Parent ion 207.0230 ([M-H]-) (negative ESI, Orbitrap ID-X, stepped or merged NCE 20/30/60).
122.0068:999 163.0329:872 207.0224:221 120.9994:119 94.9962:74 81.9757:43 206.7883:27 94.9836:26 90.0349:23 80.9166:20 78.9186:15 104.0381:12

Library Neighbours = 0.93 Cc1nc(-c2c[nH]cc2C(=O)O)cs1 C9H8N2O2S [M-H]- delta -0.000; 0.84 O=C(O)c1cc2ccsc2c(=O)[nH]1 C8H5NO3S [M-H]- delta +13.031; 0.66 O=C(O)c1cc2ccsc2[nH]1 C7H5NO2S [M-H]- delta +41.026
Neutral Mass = 208.0306
Formula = C9H8N2O2S
Precursor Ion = C9H7N2O2S-
Fragments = 163.0329 C8H7N2S-, 81.9757 C3NS-
Groups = carboxylic acid; thiazole
Smiles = Cc1nc(-c2c[nH]c(C(=O)O)c2)cs1
